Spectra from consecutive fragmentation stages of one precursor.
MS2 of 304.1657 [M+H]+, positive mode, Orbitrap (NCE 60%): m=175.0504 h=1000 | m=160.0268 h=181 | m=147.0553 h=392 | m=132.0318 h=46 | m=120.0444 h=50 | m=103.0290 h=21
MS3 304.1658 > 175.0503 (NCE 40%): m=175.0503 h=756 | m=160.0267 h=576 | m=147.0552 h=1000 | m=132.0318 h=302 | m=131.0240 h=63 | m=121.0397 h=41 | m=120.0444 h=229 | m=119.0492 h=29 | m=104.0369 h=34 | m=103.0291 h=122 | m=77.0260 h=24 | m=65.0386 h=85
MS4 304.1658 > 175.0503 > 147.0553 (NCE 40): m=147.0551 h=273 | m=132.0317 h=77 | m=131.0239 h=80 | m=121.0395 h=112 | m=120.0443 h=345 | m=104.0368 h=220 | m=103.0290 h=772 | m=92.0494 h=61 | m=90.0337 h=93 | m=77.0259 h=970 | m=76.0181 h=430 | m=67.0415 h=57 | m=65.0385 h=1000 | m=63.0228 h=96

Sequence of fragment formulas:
C16H22N3O3+ -(C7H15NO)-> C9H7N2O2+ -(CO)-> C8H7N2O+
formula	C16H21N3O3
smiles	COc1ccc2c(C(=O)N3CCCC(C)(OC)C3)cnn2c1
